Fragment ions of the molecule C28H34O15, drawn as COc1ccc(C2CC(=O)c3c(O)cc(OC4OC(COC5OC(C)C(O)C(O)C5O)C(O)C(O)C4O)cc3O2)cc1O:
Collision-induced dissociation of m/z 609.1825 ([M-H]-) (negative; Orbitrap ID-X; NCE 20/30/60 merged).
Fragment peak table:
125.024, 4% / 134.037, 6% / 136.017, 4% / 151.004, 13% / 164.012, 23% / 174.032, 5% / 199.040, 4% / 201.019, 5% / 242.058, 7% / 286.047, 6% / 301.070, 100% / 325.070, 3%
